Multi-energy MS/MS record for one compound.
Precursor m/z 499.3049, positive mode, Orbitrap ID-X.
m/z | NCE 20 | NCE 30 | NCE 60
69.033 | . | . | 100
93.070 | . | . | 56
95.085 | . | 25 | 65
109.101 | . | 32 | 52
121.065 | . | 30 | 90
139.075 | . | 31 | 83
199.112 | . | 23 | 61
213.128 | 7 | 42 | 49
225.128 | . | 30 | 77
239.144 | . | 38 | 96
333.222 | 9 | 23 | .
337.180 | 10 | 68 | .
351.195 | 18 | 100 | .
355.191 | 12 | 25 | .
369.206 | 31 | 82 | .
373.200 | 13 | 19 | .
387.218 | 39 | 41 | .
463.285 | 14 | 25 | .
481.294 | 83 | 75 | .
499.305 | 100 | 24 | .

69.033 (C4H5O+) becomes the base peak at high energy, while 499.305 (C30H43O6+) holds that role at low energy.
ADDUCT	[M+H-H2O]+
FORMULA	C30H44O7
SMILES	CC(CC(=O)CC(C)C1CC(=O)C2(C)C3=C(C(=O)CC12C)C1(C)CCC(O)C(C)(C)C1CC3O)C(=O)O
NAME	Ganoderic acid B
MAIN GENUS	Ganoderma
